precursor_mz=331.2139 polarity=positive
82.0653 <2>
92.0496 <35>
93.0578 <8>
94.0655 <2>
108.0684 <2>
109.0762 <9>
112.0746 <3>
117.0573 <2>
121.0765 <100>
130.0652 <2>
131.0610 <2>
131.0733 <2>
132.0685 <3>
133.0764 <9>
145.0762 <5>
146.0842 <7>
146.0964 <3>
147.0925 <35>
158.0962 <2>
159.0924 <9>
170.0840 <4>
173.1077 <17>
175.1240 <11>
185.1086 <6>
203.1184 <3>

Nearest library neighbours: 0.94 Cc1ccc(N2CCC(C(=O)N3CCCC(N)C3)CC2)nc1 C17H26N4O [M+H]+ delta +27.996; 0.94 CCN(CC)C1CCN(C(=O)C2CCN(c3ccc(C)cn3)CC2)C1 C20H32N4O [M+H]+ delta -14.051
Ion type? [M+H]+
Mass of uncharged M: 330.2056
Formula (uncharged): C18H26N4O2
What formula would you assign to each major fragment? 147.0925 C9H11N2+; 121.0765 C7H9N2+; 92.0496 C6H6N+
Substructure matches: amide; pyridine; piperidine; pyrrolidine
Molecular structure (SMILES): Cc1ccc(N2CCC(C(=O)N3CC(C)C(C(N)=O)C3)CC2)nc1
So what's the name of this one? (3S,4S)-4-methyl-1-[1-(5-methylpyridin-2-yl)piperidine-4-carbonyl]pyrrolidine-3-carboxamide
Instrument: Bruker timsTOF Pro 2
Which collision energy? 60 eV
Collision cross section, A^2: 175.4
